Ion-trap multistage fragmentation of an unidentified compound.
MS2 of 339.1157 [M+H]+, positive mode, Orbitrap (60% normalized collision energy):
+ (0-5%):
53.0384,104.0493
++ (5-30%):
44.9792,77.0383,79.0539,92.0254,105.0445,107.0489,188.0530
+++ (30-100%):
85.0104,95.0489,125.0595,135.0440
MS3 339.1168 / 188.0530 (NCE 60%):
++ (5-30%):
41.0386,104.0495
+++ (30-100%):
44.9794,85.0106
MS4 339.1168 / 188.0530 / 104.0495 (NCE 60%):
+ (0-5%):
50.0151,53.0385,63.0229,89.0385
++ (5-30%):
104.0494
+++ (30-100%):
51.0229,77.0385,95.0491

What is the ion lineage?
C19H19N2O2S+, minus C8H9NO2 gives C11H10NS+, minus C4H4S gives C7H6N+
{"formula": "C19H18N2O2S", "smiles": "COc1cccc(C(=O)NCCc2csc(-c3ccccc3)n2)c1"}
